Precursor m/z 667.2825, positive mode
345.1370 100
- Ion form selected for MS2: [2M+Na]+
- Chemical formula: C15H22N4O2S
- Instrument: Bruker timsTOF Pro 2
- CE: 20 eV
- Collision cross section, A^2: 249.0
